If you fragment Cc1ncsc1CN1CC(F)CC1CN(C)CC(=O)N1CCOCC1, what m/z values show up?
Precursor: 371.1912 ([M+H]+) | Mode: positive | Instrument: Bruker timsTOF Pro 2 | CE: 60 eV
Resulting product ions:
85.0113  13%, 102.0718  7%, 112.0221  100%
CCS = 184.9
